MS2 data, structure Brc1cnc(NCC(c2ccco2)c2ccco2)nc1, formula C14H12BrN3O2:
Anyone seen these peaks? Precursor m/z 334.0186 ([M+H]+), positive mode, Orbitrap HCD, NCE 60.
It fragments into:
Dominant, >30% at m/z 185.9662 [C5H5BrN3+].
Intermediate, 5-30% at m/z 65.0385 [C5H5+], 93.0334 [C6H5O+], 105.0698 [C8H9+], 107.0477 [C5H5N3+], 115.0541 [C9H7+], 133.0647 [C9H9O+], 158.9553 [C4H4BrN2+], 173.9663 [C4H5BrN3+], 174.9502, 237.9977 [C9H9BrN3+].
Minor, <5% at m/z 161.0597 [C10H9O2+].
